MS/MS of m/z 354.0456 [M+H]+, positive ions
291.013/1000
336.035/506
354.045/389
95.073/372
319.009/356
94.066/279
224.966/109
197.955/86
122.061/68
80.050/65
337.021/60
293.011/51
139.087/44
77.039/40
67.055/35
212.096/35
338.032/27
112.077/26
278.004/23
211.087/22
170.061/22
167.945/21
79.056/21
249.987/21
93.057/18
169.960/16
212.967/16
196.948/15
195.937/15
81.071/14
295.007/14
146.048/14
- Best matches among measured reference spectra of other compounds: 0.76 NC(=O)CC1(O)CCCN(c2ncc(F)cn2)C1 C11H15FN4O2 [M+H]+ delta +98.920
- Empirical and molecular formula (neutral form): C14H16BrN3O3
- Structural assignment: NC(=O)CC1(O)CCCN(c2noc3ccc(Br)cc23)C1
- What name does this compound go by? 2-[1-(5-bromo-1,2-benzoxazol-3-yl)-3-hydroxypiperidin-3-yl]acetamide
- Which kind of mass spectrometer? Bruker timsTOF Pro 2
- Energy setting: 20/40/60 eV combined
- CCS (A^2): 169.2
